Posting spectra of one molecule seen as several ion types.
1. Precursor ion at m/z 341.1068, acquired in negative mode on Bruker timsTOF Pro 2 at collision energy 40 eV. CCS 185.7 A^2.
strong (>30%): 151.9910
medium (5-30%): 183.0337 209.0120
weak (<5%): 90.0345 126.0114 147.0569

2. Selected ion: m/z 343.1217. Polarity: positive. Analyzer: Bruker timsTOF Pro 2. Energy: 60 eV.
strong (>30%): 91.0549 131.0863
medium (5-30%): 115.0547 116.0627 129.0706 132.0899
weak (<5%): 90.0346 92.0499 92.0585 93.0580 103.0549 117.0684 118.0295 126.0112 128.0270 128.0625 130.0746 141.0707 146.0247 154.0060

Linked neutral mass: 342.1141 from 341.1068 as [M-H]-, 342.1144 from 343.1217 as [M+H]+
formula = C19H19ClN2O2
fragments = from the [M-H]- precursor, 209.0120 C9H6ClN2O2-; 183.0337 C8H8ClN2O-; 151.9910 C7H3ClNO-; 90.0345 C6H4N-
smiles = CNC(=O)c1ccc(Cl)c(NC(=O)C2CCCc3ccccc32)c1
